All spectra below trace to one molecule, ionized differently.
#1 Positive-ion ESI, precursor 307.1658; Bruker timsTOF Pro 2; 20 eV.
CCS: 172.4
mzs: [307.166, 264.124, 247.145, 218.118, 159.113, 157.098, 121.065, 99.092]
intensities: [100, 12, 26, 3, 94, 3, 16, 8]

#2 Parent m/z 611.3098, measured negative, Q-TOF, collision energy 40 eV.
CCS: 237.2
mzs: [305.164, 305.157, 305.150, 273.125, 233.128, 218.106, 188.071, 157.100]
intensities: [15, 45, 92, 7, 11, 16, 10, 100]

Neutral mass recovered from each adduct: 306.1585 from 307.1658 as [M+H]+, 306.1585 from 611.3098 as [2M-H]-.
FORMULA	C16H22N2O4
FRAGMENTS	from the [M+H]+ precursor, 264.124 C14H18NO4+; 247.145 C14H19N2O2+; 159.113 C7H15N2O2+; 121.065 C8H9O+; 99.092 C5H11N2+
SMILES	C(=O)(O)CCN1CCN(C(=O)Cc2ccc(OC)cc2)CC1
